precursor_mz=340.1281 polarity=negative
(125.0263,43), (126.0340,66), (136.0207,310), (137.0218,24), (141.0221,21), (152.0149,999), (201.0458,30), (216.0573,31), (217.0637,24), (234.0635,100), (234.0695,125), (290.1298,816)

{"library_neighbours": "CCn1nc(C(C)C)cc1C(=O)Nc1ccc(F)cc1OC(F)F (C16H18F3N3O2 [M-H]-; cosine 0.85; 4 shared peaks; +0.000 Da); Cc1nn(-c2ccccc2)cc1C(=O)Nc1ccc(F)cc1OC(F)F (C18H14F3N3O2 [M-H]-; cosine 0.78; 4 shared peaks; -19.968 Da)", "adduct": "[M-H]-", "formula": "C16H18F3N3O2", "fragments": "290.1298 C15H17FN3O2-, 234.0695 C11H9FN3O2-, 216.0573 C11H7FN3O-, 152.0149 C7H3FNO2-, 136.0207 C7H3FNO-", "smiles": "n1c(C(=O)Nc2ccc(F)cc2OC(F)F)cc(C)n1C(C)CC", "instrument": "Bruker timsTOF Pro 2", "collision_energy": "40 eV", "ccs": "180.0"}
